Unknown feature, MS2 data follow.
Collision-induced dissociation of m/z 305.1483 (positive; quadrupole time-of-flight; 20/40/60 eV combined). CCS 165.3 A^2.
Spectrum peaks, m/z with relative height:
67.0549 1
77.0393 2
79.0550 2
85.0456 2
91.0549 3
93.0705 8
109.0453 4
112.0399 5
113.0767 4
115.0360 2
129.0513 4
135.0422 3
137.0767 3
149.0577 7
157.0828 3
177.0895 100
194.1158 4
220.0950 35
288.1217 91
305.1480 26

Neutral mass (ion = [M+H]+): 305.1483 - 1.0073 = 304.1410 Da.
With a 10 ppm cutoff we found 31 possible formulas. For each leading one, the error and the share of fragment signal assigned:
C14H19F3N2O2 +3.8 ppm, 100%
C12H16N8O2 +4.6 ppm, 92%
C17H18F2N2O +7.6 ppm, 58%
C11H20N4O6 +9.0 ppm, 53%
The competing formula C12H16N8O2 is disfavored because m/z 85.0456, explained by C14H19F3N2O2 as C5H6F+, is not a subformula ion of it.
Looks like C14H19F3N2O2 is the answer: fragments fit, +3.8 ppm, RDBE 5.
Top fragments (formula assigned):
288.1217 C14H17F3NO2+, loss of ammonia (H3N)
220.0950 C10H13F3NO+, loss of C4H7NO
177.0895 C9H12F3+, loss of C5H8N2O2
149.0577 C7H8F3+, loss of C7H12N2O2
112.0399 C5H6NO2+, loss of C9H14F3N
All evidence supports C14H19F3N2O2 with the connectivity NC(=O)C1(C(=O)N2C3CCC2CC(CC(F)(F)F)C3)CC1.
